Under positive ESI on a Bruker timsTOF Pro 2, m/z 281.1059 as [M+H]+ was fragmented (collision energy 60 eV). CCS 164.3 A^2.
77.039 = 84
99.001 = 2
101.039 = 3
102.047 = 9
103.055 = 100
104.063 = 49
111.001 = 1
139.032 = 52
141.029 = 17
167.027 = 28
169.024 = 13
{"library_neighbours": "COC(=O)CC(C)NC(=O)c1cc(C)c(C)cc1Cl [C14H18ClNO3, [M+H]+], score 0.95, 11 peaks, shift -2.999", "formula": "C14H17ClN2O2", "precursor_ion": "C14H18ClN2O2+", "fragments": "167.027 C9H8ClO+; 139.032 C8H8Cl+; 104.063 C8H8+; 103.055 C8H7+; 77.039 C6H5+", "rdbe": "7", "groups": "amide; lactam; benzene ring; piperazine; aryl chloride", "smiles": "Cc1cc(Cl)c(C(=O)N2CC(=O)NC(C)C2)cc1C"}
